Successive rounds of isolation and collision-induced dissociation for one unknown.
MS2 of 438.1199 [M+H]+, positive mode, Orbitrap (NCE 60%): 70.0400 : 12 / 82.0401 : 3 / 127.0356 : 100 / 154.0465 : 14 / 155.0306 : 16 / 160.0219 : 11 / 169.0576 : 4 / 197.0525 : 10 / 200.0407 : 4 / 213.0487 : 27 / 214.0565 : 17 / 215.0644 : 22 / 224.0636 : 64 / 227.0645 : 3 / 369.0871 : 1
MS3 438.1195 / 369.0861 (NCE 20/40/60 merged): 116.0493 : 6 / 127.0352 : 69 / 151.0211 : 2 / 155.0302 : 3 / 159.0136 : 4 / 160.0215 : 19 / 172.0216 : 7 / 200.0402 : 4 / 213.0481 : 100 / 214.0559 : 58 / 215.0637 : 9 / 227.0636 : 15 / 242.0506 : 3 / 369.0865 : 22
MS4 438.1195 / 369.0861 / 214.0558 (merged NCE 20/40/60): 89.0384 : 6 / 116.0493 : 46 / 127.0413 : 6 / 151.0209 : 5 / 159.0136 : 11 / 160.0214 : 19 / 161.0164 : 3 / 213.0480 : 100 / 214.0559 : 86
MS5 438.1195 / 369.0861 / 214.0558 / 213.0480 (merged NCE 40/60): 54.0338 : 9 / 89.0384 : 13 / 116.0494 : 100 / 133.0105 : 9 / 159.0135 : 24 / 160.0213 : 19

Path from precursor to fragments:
C22H18F2N5OS+, minus C2H3N3 gives C20H15F2N2OS+, minus C8H5F2O gives C12H10N2S+, minus H gives C12H9N2S+
FORMULA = C22H17F2N5OS
NAME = Isavuconazole
SMILES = CC(c1nc(-c2ccc(C#N)cc2)cs1)C(O)(Cn1cncn1)c1cc(F)ccc1F
